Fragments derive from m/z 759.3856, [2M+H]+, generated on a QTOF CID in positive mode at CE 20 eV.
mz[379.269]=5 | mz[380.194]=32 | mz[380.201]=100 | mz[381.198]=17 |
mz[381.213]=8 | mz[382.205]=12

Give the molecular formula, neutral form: C22H25N3O3.
